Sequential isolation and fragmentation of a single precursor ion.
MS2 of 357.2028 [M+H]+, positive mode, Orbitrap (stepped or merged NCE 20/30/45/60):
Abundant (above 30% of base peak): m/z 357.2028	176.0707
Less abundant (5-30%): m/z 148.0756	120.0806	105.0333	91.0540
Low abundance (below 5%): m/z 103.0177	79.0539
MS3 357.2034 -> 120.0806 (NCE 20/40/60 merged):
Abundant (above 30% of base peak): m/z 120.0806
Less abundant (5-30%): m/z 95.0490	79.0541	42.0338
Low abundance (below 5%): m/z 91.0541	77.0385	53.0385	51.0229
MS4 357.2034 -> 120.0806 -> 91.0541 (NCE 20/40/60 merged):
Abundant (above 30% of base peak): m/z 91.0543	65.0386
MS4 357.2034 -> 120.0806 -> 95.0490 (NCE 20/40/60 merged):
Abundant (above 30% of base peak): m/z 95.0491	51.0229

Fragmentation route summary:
C18H25N6O2+ -(C10H15N5O2)-> C8H10N+ -(CH3N)-> C7H7+
Which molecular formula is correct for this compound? C18H24N6O2. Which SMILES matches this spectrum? CN(C)C(=O)c1ccc(C(=O)N2CCC(c3nc(N)n(C)n3)CC2)cc1.
